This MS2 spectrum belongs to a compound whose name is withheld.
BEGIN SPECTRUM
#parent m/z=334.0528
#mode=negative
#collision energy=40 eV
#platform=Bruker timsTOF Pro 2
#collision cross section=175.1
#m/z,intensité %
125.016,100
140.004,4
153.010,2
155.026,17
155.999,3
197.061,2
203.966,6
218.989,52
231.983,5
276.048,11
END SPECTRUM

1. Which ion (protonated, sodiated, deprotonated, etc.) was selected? [M-H]-
2. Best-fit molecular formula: C13H18ClNO5S
3. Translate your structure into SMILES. CCCN(CC(=O)O)S(=O)(=O)c1cc(Cl)c(OC)cc1C
